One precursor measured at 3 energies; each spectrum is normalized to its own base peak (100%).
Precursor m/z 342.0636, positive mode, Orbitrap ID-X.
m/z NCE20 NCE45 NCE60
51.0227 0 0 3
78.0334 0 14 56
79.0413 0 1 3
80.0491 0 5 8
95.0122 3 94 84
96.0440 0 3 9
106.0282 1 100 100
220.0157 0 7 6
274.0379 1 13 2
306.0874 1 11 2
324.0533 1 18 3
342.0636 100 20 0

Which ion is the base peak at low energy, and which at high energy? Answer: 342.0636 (C17H13ClN3O3+) and 106.0282 (C6H4NO+), respectively.
{"adduct": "[M+H]+", "formula": "C17H12ClN3O3", "smiles": "c1(C(=O)Nc2ccc(NC(=O)c3ccco3)c(Cl)c2)cccnc1"}
